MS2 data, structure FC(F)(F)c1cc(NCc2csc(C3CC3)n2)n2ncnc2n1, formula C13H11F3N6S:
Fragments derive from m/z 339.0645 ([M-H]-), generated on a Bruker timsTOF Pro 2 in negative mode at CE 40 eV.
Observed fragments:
5-30% | 187.0239 [C6H2F3N4-] 200.0194 [C6HF3N5-] 201.0300 218.9958 279.0474 [C13H7N6S-] 339.0659 [C13H10F3N6S-]
30-100% | 174.0160 202.0351 [C6H3F3N5-]
